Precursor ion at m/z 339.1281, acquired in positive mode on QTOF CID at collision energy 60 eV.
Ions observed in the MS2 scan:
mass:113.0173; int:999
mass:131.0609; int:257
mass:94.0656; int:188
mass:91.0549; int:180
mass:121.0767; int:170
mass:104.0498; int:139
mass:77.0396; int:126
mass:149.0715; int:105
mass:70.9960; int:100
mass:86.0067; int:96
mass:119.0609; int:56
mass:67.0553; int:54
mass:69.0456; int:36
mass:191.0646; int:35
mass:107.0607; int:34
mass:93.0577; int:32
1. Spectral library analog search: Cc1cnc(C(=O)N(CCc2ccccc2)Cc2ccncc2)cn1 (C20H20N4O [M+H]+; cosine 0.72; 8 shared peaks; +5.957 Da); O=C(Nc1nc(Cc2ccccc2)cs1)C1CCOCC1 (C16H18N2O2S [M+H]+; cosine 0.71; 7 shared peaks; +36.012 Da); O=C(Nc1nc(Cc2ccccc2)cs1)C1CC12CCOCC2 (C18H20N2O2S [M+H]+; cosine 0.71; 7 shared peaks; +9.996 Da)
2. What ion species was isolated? [M+H]+
3. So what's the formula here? C18H18N4OS
4. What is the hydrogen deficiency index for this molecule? 12
5. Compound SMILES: CC(C)c1ncncc1C(=O)Nc1nc(Cc2ccccc2)cs1
